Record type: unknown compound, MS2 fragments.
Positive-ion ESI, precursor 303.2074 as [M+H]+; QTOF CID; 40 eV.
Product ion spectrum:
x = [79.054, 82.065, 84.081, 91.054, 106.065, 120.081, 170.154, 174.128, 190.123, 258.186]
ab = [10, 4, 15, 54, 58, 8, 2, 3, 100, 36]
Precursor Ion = C18H27N2O2+
Neutral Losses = CH3NO (formamide (or NH3 + CO)) to 258.186
Diagnostic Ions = 91.054 = benzyl/tropylium; 84.081 = tetrahydropyridinium (piperidine type)
Formula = C18H26N2O2
Groups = amide; primary amine; benzene ring; piperidine
Smiles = NC(C(=O)N1CCC(OC2CCCC2)CC1)c1ccccc1
